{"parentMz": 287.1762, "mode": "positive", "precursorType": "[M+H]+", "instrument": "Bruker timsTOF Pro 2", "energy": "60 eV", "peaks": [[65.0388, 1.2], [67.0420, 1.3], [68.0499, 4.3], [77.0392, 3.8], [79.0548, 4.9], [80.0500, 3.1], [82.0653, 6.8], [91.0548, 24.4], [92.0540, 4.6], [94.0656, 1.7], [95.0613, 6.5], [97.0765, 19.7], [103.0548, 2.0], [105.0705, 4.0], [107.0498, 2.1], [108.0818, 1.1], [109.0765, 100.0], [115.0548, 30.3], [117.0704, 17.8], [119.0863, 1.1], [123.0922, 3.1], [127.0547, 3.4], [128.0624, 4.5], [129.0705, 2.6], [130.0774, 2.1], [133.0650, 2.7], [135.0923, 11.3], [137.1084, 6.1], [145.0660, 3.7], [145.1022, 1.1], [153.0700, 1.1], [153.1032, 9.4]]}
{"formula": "C17H22N2O2", "smiles": "c1cc2c(cc1OCC(O)Cn1nc(C)cc1C)CCC2", "name": "1-(2,3-dihydro-1H-inden-5-yloxy)-3-(3,5-dimethyl-1H-pyrazol-1-yl)propan-2-ol"}
